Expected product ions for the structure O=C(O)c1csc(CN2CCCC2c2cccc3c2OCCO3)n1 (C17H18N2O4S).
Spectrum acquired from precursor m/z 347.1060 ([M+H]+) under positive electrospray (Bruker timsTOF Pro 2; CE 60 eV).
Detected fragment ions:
strong (>30%): 149.060 [C9H9O2+] 174.068 [C11H10O2+] 189.092 [C12H13O2+]
medium (5-30%): 77.039 [C6H5+] 91.055 [C7H7+] 105.070 [C8H9+] 111.985 [C4H2NOS+] 115.055 [C9H7+] 117.070 [C9H9+] 118.042 [C8H6O+] 133.065 [C9H9O+] 145.065 [C10H9O+]
Ion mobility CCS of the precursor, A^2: 174.2
